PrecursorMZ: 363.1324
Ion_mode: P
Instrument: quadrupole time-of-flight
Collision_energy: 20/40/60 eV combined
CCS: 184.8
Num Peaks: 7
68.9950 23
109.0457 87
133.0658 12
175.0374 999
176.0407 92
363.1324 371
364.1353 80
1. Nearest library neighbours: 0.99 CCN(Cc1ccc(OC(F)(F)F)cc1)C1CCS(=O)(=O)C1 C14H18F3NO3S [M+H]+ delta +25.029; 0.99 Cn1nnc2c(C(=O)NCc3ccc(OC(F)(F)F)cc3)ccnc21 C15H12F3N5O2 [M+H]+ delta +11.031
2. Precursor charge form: [M+H]+
3. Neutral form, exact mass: 362.1242
4. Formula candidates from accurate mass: C22H19FN2S (-0.5 ppm), C20H21F2O2P (+1.1 ppm), C14H23N2O7P (+2.3 ppm), C19H17F3N2O2 (+2.5 ppm), C12H20FN6O4P (-4.5 ppm); 108 CHNOPSFCl formulas within 10 ppm
5. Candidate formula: C19H17F3N2O2
6. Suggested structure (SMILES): CN(Cc1ccc(OC(F)(F)F)cc1)C(=O)NCC#Cc1ccccc1
